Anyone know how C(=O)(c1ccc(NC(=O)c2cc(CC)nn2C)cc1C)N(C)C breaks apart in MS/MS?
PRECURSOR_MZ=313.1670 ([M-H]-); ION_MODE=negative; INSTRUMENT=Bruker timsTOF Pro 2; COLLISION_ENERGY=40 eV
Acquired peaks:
109.077 / 100 C6H9N2-
132.045 / 99 C8H6NO-
187.052 / 15 C10H7N2O2-
201.066 / 10
203.082 / 4 C11H11N2O2-
203.085 / 5
204.085 / 4
313.166 / 20 C17H21N4O2-
CCS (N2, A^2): 188.6
